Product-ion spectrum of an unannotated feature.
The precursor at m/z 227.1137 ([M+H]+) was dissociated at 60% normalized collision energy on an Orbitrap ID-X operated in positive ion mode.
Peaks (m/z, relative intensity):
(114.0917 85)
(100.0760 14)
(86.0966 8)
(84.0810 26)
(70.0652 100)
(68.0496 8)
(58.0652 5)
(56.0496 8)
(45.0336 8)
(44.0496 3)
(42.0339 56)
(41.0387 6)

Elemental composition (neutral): C9H14N4O3. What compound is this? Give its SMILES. O=[N+]([O-])c1cncn1CCN1CCOCC1. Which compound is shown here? Nimorazole.
